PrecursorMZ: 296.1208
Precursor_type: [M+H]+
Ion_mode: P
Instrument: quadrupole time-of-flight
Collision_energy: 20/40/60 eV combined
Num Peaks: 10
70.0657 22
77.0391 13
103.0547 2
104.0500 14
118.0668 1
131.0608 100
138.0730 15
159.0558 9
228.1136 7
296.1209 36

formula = C14H15F2N3O2
smiles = O=C(Cc1n[nH]c2ccccc12)N1CCC(OC(F)F)C1
